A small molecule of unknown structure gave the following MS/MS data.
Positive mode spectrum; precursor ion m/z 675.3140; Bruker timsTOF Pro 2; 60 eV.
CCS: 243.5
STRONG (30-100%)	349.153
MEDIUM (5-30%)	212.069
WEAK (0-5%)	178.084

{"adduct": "[2M+Na]+", "neutral_mass": "326.1630", "precursor_ion": "C38H44N4NaO6+", "fragments": "349.153 C19H22N2NaO3+", "formula": "C19H22N2O3", "rdbe": "10", "smiles": "O=C(O)C1C2CCCC2CN1C(=O)CCc1ccc2[nH]ccc2c1"}
